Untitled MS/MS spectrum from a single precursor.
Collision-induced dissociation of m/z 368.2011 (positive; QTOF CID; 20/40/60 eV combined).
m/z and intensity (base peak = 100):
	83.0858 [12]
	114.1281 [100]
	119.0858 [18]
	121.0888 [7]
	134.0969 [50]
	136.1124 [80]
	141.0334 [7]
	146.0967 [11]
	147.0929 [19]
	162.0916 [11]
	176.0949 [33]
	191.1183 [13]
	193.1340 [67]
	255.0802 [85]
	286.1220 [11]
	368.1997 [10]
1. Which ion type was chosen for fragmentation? [M+H]+
2. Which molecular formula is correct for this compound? C18H29N3O3S
3. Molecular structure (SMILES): O=S(=O)(NCC(=O)Nc1c(C)cc(C)cc1C)N(C)C1CCCCC1
